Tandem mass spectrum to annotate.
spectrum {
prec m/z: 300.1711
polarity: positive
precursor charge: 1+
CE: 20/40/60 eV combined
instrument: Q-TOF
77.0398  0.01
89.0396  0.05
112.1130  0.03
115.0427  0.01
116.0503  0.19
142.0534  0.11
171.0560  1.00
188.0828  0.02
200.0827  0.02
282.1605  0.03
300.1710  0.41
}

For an [M+H]+ ion, the uncharged species has mass 300.1711 - 1.0073 = 299.1638 Da.
The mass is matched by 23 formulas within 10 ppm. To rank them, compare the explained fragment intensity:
C17H21N3O2 +1.5 ppm, 100%
C15H26NO3P -4.0 ppm, 86%
C9H25N5O4S +3.7 ppm, 82%
Fragment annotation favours C17H21N3O2, with a +1.5 ppm error and RDBE of 9.
Breaking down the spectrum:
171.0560 C10H7N2O+, loss of C7H15NO
142.0534 C9H6N2+, loss of C8H16NO2
Record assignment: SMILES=CC1CC(CO)CCN1C(=O)c1ccn(-c2ccccc2)n1; formula=C17H21N3O2
